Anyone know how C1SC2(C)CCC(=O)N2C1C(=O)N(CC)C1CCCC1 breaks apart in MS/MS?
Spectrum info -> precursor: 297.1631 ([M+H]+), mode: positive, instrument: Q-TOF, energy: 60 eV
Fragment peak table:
s, 30-100%: 94.0658 [C6H8N+] | m, 5-30%: 82.0661 [C5H8N+]	96.0451 [C5H6NO+]	98.0602 [C5H8NO+]	110.0608 [C6H8NO+]	111.0271 [C6H7S+]	122.0607 [C7H8NO+]	128.0534 [C6H10NS+]	156.0485 [C7H10NOS+] | w, 0-5%: 77.0393 [C6H5+]	80.0501 [C5H6N+]	81.0581 [C5H7N+]	92.0500 [C6H6N+]	93.0579 [C6H7N+]	138.0376 [C7H8NS+]
